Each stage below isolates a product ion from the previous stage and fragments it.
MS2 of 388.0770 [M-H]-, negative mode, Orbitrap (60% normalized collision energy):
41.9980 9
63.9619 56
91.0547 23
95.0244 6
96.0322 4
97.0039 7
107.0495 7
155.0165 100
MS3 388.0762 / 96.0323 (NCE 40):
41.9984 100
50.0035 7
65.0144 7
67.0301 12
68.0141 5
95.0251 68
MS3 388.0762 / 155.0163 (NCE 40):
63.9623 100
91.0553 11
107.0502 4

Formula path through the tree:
C18H15FN3O4S-, minus C14H11FNO3S gives C4H4N2O-
C18H15FN3O4S-, minus C11H8FN3O2 gives C7H7O2S-
Deduce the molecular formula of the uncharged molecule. C18H16FN3O4S
Canonical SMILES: Cc1ccc(S(=O)(=O)n2ccn(CC(=O)Nc3cccc(F)c3)c2=O)cc1
